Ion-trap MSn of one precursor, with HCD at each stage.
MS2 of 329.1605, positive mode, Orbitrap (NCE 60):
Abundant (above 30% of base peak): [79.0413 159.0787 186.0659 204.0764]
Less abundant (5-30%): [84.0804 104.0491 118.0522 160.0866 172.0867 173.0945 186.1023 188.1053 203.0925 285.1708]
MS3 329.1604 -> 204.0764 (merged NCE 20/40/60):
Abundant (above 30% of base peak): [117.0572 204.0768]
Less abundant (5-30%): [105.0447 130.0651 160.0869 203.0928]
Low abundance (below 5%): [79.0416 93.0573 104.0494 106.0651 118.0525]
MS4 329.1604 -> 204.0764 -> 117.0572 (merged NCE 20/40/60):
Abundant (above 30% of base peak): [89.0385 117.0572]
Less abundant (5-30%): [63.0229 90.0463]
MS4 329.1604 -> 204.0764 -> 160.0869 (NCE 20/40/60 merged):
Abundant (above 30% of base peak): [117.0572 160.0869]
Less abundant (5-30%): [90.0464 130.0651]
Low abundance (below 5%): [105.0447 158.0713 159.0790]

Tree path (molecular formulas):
C17H21N4O3+ -(C7H11NO)-> C10H10N3O2+ -(C2H3N2O2)-> C8H7N+
C17H21N4O3+ -(C7H11NO)-> C10H10N3O2+ -(CO2)-> C9H10N3+
Which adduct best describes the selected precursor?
[M+H]+
Chemical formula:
C17H20N4O3
What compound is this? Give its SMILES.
Cn1nc(-c2ccncc2)cc1C(=O)N1CCCCC1CC(=O)O
